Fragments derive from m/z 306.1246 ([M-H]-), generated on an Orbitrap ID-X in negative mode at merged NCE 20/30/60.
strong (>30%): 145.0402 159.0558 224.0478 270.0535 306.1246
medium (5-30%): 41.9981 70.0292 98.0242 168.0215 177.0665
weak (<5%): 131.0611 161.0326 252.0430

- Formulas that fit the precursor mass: C18H17N3O2 (-0.7 ppm), C10H21N5O4S (+1.5 ppm), C13H18ClN7 (+2.1 ppm), C12H23Cl2N5 (-3.8 ppm); 16 CHNOPSFCl formulas within 5 ppm
- Formula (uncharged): C18H17N3O2
- SMILES: Cc1ccc(C)c(NC(=O)Cn2cnc3ccccc3c2=O)c1
- What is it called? N-(2,5-dimethylphenyl)-2-(4-oxo-3(4H)-quinazolinyl)acetamide
